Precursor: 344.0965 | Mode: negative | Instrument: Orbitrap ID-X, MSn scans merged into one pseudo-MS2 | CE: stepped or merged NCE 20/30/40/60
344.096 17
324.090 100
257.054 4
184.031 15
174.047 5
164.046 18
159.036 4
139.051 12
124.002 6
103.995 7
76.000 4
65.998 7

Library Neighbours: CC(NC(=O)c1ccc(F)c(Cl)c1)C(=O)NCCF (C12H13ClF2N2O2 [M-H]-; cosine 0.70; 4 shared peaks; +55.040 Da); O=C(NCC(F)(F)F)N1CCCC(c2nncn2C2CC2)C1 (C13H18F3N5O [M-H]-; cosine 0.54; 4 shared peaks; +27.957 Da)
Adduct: [M-H]-
Formula: C16H13F2N5O2
Neutral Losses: FH (hydrogen fluoride) to 324.090
Rdbe: 12
Groups: ester; methoxy; aniline nitrogen; benzene ring; pyrazole; pyrimidine; aryl fluoride
Smiles: COC(=O)c1cnn(-c2cc(Nc3c(F)cccc3F)ncn2)c1C
